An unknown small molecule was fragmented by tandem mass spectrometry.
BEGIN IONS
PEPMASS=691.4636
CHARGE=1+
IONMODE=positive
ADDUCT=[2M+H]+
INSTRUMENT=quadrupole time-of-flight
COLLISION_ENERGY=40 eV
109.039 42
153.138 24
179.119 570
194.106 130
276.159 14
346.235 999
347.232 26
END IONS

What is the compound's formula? C17H27N7O. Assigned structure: C(C)C(CC)n1ncc(C(=O)N2CCC(c3nnc(N)[nH]3)CC2)c1C.
